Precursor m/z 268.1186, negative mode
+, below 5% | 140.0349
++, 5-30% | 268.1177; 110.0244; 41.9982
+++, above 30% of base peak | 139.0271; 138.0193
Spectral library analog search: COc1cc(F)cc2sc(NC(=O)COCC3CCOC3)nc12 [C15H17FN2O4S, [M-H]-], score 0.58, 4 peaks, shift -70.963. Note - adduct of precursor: [M-H]-. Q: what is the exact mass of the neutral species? 269.1263. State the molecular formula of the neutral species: C13H19NO5. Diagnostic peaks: 41.9982 = cyanate. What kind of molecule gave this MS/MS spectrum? Pyridines and derivatives / Hydropyridines. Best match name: 2-(1-hydroxy-1-methoxy-3-methylbutyl)-6-methyl-5H-[1,3]dioxolo[4,5-c]pyridin-4-one. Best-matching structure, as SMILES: CC(C)CC(O)(OC)C1Oc2cc(C)[nH]c(=O)c2O1. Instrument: Orbitrap ID-X. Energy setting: stepped or merged NCE 15/20/60.
